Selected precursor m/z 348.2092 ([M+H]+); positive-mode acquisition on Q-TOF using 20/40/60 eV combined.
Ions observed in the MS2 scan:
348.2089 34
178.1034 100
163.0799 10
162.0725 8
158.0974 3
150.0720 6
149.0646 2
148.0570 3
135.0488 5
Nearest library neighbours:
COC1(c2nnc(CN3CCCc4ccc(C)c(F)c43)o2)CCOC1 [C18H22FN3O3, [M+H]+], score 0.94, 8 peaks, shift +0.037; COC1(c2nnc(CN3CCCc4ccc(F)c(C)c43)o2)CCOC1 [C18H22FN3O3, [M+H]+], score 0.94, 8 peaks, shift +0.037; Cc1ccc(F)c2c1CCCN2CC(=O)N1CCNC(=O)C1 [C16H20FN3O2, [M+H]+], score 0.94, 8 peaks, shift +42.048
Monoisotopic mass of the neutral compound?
347.2009
Provide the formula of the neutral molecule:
C19H26FN3O2
Deduce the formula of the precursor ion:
C19H27FN3O2+
Annotate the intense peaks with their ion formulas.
178.1034 C11H13FN+; 163.0799 C10H10FN+; 162.0725 C10H9FN+; 150.0720 C9H9FN+; 135.0488 C8H6FN+
Resolved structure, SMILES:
CC(=O)N1CCC(NC(=O)CN2CCCc3c(C)ccc(F)c32)CC1
